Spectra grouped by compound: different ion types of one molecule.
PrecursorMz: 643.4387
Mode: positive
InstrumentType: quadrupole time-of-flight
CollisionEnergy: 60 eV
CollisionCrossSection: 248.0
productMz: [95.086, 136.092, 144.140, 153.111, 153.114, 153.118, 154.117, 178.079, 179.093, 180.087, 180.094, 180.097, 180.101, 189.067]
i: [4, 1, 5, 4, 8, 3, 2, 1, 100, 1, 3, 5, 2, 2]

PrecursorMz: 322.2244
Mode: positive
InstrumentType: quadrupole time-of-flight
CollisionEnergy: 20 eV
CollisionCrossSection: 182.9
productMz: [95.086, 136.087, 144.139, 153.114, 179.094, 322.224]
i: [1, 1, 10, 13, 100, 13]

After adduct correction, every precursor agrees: 321.2157 from 643.4387 as [2M+H]+, 321.2171 from 322.2244 as [M+H]+.
Formula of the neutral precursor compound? C16H27N5O2
MS2 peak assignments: from the [M+H]+ precursor, 179.094 C8H11N4O+; 153.114 C7H13N4+; 144.139 C8H18NO+
Tentative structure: COCCC1(CNC(=O)NCCc2nnc3n2CCC3)CCC1
